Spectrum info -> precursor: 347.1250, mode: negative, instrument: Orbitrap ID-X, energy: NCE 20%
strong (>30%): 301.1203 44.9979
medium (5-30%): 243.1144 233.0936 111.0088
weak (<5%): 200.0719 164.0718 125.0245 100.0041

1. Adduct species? [M+HCOO]-
2. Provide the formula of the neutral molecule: C16H18N2O4
3. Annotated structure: Cc1ccc(OCC(=O)NCCNC(=O)c2ccco2)cc1
